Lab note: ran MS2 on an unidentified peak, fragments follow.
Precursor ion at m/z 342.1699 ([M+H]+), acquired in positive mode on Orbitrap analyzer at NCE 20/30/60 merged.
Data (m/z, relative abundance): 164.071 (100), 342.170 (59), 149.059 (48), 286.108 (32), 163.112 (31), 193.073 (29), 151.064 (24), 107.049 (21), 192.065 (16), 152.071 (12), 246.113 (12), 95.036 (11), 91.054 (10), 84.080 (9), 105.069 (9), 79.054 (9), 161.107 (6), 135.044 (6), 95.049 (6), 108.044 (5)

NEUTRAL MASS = 341.1627
PRECURSOR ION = C20H24NO4+
FRAGMENTS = 193.073 C10H11NO3+; 164.071 C9H10NO2+; 149.059 C9H9O2+
DIAGNOSTIC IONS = 91.054 = benzyl/tropylium
FORMULA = C20H23NO4
RDBE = 10
GROUPS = amide, alcohol, benzene ring
SMILES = CCC(C(=O)NCCC(O)c1ccc2c(c1)OCO2)c1ccccc1
